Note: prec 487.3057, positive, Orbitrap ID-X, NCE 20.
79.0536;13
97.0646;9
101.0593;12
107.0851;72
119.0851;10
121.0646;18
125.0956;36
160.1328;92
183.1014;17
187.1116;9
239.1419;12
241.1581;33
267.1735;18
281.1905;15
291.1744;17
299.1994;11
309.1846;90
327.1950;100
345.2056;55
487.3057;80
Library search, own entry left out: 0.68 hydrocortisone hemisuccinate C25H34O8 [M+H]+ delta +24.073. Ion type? [M+H]+. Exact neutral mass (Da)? 486.2981. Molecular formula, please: C29H42O6. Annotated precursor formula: C29H43O6+. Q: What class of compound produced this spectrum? Pregnane steroids. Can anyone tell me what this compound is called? Hydrocortisone cypionate. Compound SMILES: CC12CCC(=O)C=C1CCC1C2C(O)CC2(C)C1CCC2(O)C(=O)COC(=O)CCC1CCCC1.
